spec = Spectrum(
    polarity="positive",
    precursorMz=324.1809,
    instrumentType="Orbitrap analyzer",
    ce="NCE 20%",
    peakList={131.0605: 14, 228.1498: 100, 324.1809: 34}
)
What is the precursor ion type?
[M+H]+
Monoisotopic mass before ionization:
323.1746
Elemental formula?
C18H21N5O
Which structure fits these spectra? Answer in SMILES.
c1ccn2cc(CN3CCC(COc4cnccn4)CC3)nc2c1
Compound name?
2-{[1-({imidazo[1,2-a]pyridin-2-yl}methyl)piperidin-4-yl]methoxy}pyrazine
